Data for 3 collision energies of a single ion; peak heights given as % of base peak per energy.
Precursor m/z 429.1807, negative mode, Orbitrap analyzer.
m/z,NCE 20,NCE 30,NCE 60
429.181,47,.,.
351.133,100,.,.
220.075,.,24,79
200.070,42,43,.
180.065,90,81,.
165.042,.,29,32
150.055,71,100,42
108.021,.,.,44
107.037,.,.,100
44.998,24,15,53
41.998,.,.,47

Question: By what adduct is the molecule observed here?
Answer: [M-H]-
Question: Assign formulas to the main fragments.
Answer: 220.075 C15H10NO-; 200.070 C12H10NO2-; 180.065 C9H10NO3-; 165.042 C8H7NO3-; 150.055 C8H8NO2-; 108.021 C6H4O2-; 41.998 CNO-
Question: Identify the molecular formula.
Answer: C26H26N2O4
Question: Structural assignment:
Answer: COc1ccc(OCC(=O)NCC(c2ccc(OC)cc2)c2c[nH]c3ccccc23)cc1
Question: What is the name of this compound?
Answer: N-[2-(1H-indol-3-yl)-2-(4-methoxyphenyl)ethyl]-2-(4-methoxyphenoxy)acetamide
